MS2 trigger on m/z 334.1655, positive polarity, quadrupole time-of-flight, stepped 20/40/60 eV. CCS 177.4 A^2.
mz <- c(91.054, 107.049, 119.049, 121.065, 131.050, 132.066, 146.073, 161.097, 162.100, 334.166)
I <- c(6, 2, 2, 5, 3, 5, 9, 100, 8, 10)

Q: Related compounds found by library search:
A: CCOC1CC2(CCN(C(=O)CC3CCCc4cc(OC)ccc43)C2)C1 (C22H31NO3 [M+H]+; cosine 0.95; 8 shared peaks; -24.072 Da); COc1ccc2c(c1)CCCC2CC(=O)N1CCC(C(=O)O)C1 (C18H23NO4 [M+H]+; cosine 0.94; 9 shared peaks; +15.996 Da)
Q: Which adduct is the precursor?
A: [M+H]+
Q: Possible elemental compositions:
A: C11H23N7O3S (-0.3 ppm), C18H23NO5 (+1.8 ppm), C11H23F4N5S (-8.4 ppm); 37 CHNOPSFCl formulas within 10 ppm
Q: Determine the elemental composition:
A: C18H23NO5
Q: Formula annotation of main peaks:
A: 161.097 C11H13O+; 146.073 C10H10O+; 132.066 C5H10NO3+; 121.065 C8H9O+; 91.054 C7H7+
Q: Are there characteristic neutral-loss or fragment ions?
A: 91.054 = benzyl/tropylium
Q: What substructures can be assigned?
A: carboxylic acid; amide; methoxy; benzene ring; morpholine
Q: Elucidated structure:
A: COc1ccc2c(c1)CCCC2CC(=O)N1CCOC(C(=O)O)C1
